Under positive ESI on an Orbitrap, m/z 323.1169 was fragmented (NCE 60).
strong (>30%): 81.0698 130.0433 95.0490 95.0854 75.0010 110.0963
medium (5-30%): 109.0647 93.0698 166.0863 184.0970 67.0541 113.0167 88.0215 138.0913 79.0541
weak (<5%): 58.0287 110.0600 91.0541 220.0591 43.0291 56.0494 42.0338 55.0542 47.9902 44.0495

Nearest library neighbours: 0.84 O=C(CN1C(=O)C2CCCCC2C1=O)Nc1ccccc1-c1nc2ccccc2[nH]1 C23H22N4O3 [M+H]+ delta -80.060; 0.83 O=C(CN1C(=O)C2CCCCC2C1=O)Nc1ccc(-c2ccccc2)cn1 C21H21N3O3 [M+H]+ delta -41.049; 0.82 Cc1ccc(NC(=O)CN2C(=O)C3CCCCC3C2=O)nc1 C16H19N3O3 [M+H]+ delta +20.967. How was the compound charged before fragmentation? [M+H]+. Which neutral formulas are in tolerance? C13H20ClFN2O4 (+0.2 ppm), C12H20F2N4S2 (-0.4 ppm), C14H18N4O3S (-1.0 ppm), C14H24ClO4P (-1.4 ppm), C14H15F5N2O (-2.6 ppm); 29 CHNOPSFCl formulas within 5 ppm. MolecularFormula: C14H18N4O3S. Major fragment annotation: 166.0863 C9H12NO2+, 130.0433 C4H8N3S+, 110.0963 C7H12N+, 109.0647 C7H9O+, 95.0854 C7H11+, 95.0490 C6H7O+, 93.0698 C7H9+, 81.0698 C6H9+. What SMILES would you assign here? CCc1nnc(NC(=O)CN2C(=O)C3CCCCC3C2=O)s1.
